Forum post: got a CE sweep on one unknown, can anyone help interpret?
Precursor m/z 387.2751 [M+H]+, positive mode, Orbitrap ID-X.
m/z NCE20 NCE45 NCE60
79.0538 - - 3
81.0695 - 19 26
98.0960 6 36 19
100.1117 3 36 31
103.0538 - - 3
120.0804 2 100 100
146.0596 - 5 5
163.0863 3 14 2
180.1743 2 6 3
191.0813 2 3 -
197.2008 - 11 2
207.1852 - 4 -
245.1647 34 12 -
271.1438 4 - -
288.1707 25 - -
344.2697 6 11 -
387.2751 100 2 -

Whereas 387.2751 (C22H35N4O2+) is the most intense fragment under gentle conditions, 120.0804 (C8H10N+) prevails under harsh ones.
1. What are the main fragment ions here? 344.2697 C21H34N3O+; 288.1707 C16H22N3O2+; 245.1647 C15H21N2O+; 197.2008 C12H25N2+; 163.0863 C9H11N2O+; 120.0804 C8H10N+; 100.1117 C6H14N+; 98.0960 C6H12N+
2. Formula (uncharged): C22H34N4O2
3. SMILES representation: CC1CCN(C2CCC(NC(=O)C(Cc3ccccc3)NC(N)=O)CC2)CC1
